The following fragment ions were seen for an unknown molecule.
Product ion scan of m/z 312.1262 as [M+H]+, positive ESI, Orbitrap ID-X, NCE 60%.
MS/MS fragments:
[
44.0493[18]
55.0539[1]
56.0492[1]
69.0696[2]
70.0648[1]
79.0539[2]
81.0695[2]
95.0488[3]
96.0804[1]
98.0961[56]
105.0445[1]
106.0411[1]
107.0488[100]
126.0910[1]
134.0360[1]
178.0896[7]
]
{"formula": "C15H21NO4S", "groups": "amide, phenol, benzene ring", "smiles": "CS(=O)(=O)C1CCCN(C(=O)Cc2ccc(O)cc2)CC1"}
